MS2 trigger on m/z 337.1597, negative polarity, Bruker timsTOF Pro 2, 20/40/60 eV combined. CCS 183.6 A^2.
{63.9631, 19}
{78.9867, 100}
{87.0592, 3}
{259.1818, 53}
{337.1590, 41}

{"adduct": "[M-H]-", "formula": "C17H26N2O3S", "precursor_ion": "C17H25N2O3S-", "groups": "amide; sulfonamide; benzene ring", "smiles": "CC(C)C1CC(CNC(=O)CN(C)S(C)(=O)=O)c2ccccc21"}
